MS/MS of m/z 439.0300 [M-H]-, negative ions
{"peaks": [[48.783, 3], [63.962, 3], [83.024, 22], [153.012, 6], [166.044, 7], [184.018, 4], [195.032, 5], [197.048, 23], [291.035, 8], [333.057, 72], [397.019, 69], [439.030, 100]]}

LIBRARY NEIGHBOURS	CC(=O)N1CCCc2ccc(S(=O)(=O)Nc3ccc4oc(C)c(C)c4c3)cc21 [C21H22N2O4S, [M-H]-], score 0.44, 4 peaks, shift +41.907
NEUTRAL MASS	440.0380
FORMULA	C17H17ClN4O4S2
FRAGMENTS	397.019 C15H14ClN4O3S2-; 166.044 C9H9ClN-; 153.012 C8H6ClO-; 83.024 C3H3N2O-; 63.962 O2S-
GROUPS	amide, sulfonamide, benzene ring, thiophene, aryl chloride
SMILES	Cc1nc(-c2cc(S(=O)(=O)NCC(=O)NCc3ccccc3Cl)c(C)s2)no1
NAME	N-[(2-CHLOROPHENYL)METHYL]-2-[2-METHYL-5-(5-METHYL-1,2,4-OXADIAZOL-3-YL)THIOPHENE-3-SULFONAMIDO]ACETAMIDE
INSTRUMENT	Orbitrap ID-X
COLLISION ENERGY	NCE 20
